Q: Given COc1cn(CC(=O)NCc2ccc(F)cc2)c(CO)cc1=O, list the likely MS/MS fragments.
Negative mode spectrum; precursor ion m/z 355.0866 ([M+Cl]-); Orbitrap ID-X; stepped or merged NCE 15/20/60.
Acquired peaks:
│ ProductMz │ relative abundance [%] │ Annotation │
│ 96.0453 │ 6 │ C5H6NO- │
│ 106.0299 │ 6 │ C6H4NO- │
│ 109.0169 │ 3 │  │
│ 122.0248 │ 7 │ C6H4NO2- │
│ 123.0326 │ 6 │  │
│ 124.0405 │ 7 │ C6H6NO2- │
│ 138.0561 │ 15 │ C7H8NO2- │
│ 139.0275 │ 3 │  │
│ 289.0991 │ 10 │ C15H14FN2O3- │
│ 319.1098 │ 100 │ C16H16FN2O4- │
│ 355.0867 │ 15 │  │
